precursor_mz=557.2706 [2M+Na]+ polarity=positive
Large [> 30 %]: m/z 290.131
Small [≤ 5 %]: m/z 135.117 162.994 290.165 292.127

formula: C13H21N3OS
smiles: s1cnc(CNC(=O)NCC2(CC)CCCC2)c1
name: 3-[(1-ethylcyclopentyl)methyl]-1-[(1,3-thiazol-4-yl)methyl]urea
instrument: Bruker timsTOF Pro 2
collision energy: 60 eV
ccs: 238.0
